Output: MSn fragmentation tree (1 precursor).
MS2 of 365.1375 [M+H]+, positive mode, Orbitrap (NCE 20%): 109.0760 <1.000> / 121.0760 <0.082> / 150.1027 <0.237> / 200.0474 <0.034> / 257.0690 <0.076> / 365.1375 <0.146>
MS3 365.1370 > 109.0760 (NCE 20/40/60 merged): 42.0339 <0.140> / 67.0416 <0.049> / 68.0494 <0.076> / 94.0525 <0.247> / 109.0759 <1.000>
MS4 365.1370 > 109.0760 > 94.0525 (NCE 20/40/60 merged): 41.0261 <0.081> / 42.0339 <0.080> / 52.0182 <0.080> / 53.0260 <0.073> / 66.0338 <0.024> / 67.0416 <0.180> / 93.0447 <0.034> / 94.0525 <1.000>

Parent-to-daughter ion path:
C17H22ClN4O3+ -(C11H13ClN2O3)-> C6H9N2+ -(CH3)-> C5H6N2+
{"formula": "C17H21ClN4O3", "smiles": "COc1cc(OC)c(NC(=O)CN2CCc3c(ncn3C)C2)cc1Cl"}
